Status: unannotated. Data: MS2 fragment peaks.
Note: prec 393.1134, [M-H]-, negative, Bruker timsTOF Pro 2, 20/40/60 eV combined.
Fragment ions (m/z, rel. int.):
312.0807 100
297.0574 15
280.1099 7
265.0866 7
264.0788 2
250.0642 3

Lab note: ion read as [M-H]-, so M = 393.1134 + 1.0073 = 394.1207 Da.
Mass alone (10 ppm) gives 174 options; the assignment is C19H18N6O2S, error -1.3 ppm, RDBE 14.
Going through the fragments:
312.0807 C16H14N3O2S-, loss of C3H3N3
280.1099 C16H14N3O2-, loss of C3H3N3S
Annotated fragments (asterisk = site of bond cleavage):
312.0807 *Sc1nnc(-c2ccc(OC)cc2)n1-c1ccc(OC)cc1
280.1099 *c1nnc(-c2ccc(OC)cc2)n1-c1ccc(OC)cc1
Solution: 3,4-bis(4-methoxyphenyl)-5-{[(1H-1,2,3-triazol-4-yl)methyl]sulfanyl}-4H-1,2,4-triazole (C19H18N6O2S), SMILES COc1ccc(-c2nnc(SCc3c[nH]nn3)n2-c2ccc(OC)cc2)cc1.
